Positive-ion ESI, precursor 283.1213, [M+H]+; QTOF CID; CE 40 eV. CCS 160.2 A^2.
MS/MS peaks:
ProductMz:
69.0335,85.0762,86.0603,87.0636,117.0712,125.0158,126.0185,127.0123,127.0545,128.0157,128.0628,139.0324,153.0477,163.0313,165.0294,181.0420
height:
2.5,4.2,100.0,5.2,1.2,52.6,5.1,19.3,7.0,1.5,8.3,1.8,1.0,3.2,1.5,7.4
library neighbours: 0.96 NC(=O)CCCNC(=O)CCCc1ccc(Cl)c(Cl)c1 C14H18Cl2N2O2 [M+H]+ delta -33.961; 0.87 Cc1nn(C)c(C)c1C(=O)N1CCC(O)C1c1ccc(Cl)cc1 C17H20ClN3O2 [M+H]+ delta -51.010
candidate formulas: C14H19ClN2O2 (+1.8 ppm), C20H14N2 (-5.9 ppm), C7H13F3N8O (-8.6 ppm), C17H15FN2O (-10.0 ppm); 28 CHNOPSFCl formulas within 10 ppm
formula: C14H19ClN2O2
fragments: 181.0420 C10H10ClO+, 163.0313 C10H8Cl+, 128.0628 C10H8+, 127.0545 C10H7+, 125.0158 C7H6Cl+, 86.0603 C4H8NO+, 85.0762 C4H9N2+
groups: amide; benzene ring; aryl chloride
smiles: NC(=O)CCCNC(=O)CCCc1ccc(Cl)cc1
name: 4-[4-(4-chlorophenyl)butanamido]butanamide
